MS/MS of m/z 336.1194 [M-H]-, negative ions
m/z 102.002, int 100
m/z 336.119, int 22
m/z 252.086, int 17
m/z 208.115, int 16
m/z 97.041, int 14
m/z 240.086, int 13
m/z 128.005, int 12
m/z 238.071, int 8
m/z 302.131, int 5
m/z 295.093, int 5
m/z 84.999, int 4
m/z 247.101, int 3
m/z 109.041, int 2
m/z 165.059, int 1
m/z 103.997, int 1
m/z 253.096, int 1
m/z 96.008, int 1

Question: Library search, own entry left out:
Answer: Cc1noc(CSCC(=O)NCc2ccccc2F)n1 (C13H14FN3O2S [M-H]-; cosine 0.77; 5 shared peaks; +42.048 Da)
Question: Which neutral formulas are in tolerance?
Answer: C16H17F6N (+0.5 ppm), C11H23F4N3S2 (-0.8 ppm), C16H20FN3O2S (+1.9 ppm), C11H18F3N7S (-8.8 ppm); 59 CHNOPSFCl formulas within 10 ppm
Question: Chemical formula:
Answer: C16H20FN3O2S
Question: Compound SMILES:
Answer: Cc1noc(CSCC(=O)NC(c2ccc(F)cc2)C(C)C)n1
Question: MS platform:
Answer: Bruker timsTOF Pro 2
Question: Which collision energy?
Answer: 20 eV
Question: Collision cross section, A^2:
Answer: 174.4
